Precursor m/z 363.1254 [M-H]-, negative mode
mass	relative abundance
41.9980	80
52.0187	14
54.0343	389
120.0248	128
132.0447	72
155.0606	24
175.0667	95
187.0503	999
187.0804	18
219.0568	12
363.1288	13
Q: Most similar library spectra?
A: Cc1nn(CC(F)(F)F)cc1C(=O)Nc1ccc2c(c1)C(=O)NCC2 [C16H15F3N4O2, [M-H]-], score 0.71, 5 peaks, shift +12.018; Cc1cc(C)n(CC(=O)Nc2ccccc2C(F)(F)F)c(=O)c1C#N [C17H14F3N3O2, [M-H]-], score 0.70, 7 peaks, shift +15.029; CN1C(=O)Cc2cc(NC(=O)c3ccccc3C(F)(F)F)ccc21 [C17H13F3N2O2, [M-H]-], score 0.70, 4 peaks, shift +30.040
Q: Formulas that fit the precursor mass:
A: C20H17FN4O2 (-2.4 ppm), C15H20N6O3S (+2.5 ppm), C10H27Cl2N6O2P (+4.6 ppm); 56 CHNOPSFCl formulas within 5 ppm
Q: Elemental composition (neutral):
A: C20H17FN4O2
Q: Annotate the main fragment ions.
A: 187.0503 C10H7N2O2-, 175.0667 C10H8FN2-, 132.0447 C8H6NO-, 54.0343 C3H4N-, 41.9980 CNO-
Q: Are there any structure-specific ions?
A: 41.9980 = cyanate
Q: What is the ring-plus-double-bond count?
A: 14
Q: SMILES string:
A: Cn1nc(-c2ccc(F)cc2)cc1C(=O)Nc1ccc2c(c1)C(=O)NCC2
Q: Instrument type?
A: Orbitrap ID-X
Q: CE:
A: NCE 45
